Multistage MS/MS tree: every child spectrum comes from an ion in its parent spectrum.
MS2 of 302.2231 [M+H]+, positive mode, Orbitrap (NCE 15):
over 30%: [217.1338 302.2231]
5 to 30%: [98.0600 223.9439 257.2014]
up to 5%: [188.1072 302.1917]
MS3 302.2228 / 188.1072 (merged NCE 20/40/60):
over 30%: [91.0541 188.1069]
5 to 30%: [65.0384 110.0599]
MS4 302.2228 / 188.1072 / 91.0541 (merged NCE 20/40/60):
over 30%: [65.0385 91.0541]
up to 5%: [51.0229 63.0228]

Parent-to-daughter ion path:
C18H28N3O+, minus C6H14N2 gives C12H14NO+, minus C5H7NO gives C7H7+
- Determine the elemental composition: C18H27N3O
- SMILES: NC(=O)C1(N2CCCCC2)CCN(Cc2ccccc2)CC1
